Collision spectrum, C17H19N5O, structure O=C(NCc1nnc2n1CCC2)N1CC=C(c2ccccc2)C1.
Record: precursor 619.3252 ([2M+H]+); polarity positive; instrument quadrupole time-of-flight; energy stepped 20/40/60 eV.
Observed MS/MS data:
Big peaks, 30-100% | 165.0774 [C7H9N4O+], 310.1656 [C17H20N5O+]
Mid-size peaks, 5-30% | 122.0714 [C6H8N3+], 146.0969 [C10H12N+]
Small peaks, 0-5% | 129.0709 [C10H9+]
CCS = 242.3
